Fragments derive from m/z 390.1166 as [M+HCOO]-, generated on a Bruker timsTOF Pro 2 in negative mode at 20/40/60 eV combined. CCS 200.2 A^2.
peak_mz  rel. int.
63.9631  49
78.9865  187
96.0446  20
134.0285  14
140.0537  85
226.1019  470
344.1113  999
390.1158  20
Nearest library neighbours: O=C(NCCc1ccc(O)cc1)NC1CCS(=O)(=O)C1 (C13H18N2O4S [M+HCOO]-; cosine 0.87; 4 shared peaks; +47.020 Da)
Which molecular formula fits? C14H23N3O3S2
Proposed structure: CC(NC(=O)NC1CCS(=O)(=O)C1)c1nc(C(C)(C)C)cs1
